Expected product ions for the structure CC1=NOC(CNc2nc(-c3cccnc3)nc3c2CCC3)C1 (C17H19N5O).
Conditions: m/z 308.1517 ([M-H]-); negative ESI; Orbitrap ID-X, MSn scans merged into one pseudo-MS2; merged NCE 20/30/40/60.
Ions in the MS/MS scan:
52.019 (3) [C3H2N-] 66.035 (13) [C4H4N-] 107.062 (5) 209.083 (16) [C12H9N4-] 211.099 (100) [C12H11N4-] 290.141 (9) [C17H16N5-] 308.153 (14) [C17H18N5O-]
